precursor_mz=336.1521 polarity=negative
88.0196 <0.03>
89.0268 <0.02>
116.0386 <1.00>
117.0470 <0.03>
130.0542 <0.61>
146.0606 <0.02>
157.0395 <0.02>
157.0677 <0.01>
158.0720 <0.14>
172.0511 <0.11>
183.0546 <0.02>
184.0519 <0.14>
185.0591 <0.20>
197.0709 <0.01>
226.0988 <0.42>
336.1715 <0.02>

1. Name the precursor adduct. [M-H]-
2. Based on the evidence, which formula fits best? C20H20FN3O
3. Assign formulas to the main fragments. 226.0988 C13H12N3O-; 185.0591 C10H7N3O-; 184.0519 C10H6N3O-
4. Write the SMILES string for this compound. O=C(c1cccc2[nH]ncc12)N1CCC(Cc2cccc(F)c2)CC1
5. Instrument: Bruker timsTOF Pro 2
6. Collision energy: 60 eV
7. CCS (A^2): 190.2
